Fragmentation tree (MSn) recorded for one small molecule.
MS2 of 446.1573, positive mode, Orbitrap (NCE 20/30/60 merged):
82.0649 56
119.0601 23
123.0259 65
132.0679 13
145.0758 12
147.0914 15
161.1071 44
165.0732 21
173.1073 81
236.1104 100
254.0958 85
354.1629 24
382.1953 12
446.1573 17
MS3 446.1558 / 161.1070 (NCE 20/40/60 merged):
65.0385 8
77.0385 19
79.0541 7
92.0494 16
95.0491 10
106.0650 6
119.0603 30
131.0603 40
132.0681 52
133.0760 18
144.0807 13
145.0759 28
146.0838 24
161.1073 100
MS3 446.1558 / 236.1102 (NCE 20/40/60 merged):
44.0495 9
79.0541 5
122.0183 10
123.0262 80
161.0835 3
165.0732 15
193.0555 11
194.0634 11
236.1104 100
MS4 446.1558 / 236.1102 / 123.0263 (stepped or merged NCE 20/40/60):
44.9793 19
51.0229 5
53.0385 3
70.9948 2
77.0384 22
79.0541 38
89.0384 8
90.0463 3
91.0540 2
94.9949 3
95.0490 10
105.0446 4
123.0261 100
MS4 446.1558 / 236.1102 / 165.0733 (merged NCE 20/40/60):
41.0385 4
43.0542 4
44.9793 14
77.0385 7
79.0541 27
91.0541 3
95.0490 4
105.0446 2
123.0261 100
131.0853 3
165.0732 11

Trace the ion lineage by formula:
C22H28N3O3S2+, minus C12H15NO3S2 gives C10H13N2+
C22H28N3O3S2+, minus C9H10N2O2S gives C13H18NOS+, minus C6H11NO gives C7H7S+
C22H28N3O3S2+, minus C9H10N2O2S gives C13H18NOS+, minus C3H5NO gives C10H13S+
adduct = [M+H]+
formula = C22H27N3O3S2
smiles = CC(C)Sc1ccc(CC(=O)NCCN2c3ccccc3N(C3CC3)S2(=O)=O)cc1
